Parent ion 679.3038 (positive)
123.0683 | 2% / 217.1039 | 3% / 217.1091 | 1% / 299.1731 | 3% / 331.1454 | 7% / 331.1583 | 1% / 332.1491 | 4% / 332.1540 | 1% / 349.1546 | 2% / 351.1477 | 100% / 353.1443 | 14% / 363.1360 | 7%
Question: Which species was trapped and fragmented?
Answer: [2M+Na]+
Question: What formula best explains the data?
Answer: C14H24N4O3S
Question: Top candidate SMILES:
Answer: Cn1cc(C2CN(S(=O)(=O)CC(C)(C)C)CC2C(N)=O)cn1
Question: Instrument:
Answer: Bruker timsTOF Pro 2
Question: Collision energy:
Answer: 60 eV
Question: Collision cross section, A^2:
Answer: 262.6
